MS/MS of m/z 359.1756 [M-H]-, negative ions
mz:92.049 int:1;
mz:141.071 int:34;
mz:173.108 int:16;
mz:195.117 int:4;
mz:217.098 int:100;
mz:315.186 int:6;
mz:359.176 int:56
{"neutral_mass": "360.1838", "formula": "C23H24N2O2", "fragments": "217.098 C12H13N2O2-; 173.108 C11H13N2-; 141.071 C11H9-", "smiles": "C1CCN(Cc2ncccc2C(=O)O)C1(C)Cc1cccc2ccccc12", "instrument": "Bruker timsTOF Pro 2", "collision_energy": "20/40/60 eV combined", "ccs": "200.1"}
